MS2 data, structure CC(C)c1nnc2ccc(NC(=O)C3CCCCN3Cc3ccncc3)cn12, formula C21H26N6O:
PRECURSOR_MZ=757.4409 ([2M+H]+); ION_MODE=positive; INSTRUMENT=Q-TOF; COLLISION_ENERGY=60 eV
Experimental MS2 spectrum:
**above 30% of base peak** 175.123; 177.113; 379.225
**5-30%** 108.058; 175.128
